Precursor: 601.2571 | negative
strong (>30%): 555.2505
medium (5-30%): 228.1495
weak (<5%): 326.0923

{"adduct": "[M+HCOO]-", "formula": "C31H33FN6O3", "precursor_ion": "C32H34FN6O5-", "class": "Azoles / Pyrazoles", "name": "Pexmetinib", "smiles": "Cc1ccc(-n2nc(C(C)(C)C)cc2NC(=O)NCc2cc(F)ccc2Oc2ccc3c(cnn3CCO)c2)cc1", "instrument": "Orbitrap ID-X", "collision_energy": "15% (normalized)"}
